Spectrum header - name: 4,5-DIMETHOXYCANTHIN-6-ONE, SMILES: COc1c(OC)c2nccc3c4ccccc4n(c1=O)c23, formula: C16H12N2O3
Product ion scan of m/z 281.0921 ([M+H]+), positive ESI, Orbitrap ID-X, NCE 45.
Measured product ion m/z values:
masses = [185.0709, 192.0681, 213.0657, 220.0631, 237.0657, 238.0735, 248.0579, 249.0657, 251.0449, 265.0607, 266.0685, 281.0921]
heights = [6, 25, 18, 36, 100, 6, 7, 8, 48, 48, 23, 9]
assignment = ["", "C13H8N2+", "", "C14H8N2O+", "C14H9N2O2+", "C14H10N2O2+", "C15H8N2O2+", "C15H9N2O2+", "C14H7N2O3+", "C15H9N2O3+", "C15H10N2O3+", "C16H13N2O3+"]
